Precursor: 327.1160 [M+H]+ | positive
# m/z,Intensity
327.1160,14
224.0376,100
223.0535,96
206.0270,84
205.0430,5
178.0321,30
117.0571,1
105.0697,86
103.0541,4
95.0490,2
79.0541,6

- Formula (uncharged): C18H18N2O2S
- Key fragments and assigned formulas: 223.0535 C10H11N2O2S+, 206.0270 C10H8NO2S+, 178.0321 C9H8NOS+, 105.0697 C8H9+, 79.0541 C6H7+
- In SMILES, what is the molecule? Cc1sc2ccn(C)c(=O)c2c1C(=O)NC(C)c1ccccc1
- Can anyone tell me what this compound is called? 2,5-DIMETHYL-4-OXO-N-(1-PHENYLETHYL)-4H,5H-THIENO[3,2-C]PYRIDINE-3-CARBOXAMIDE
- Which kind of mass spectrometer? Orbitrap ID-X
- Which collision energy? NCE 20/30/60 merged
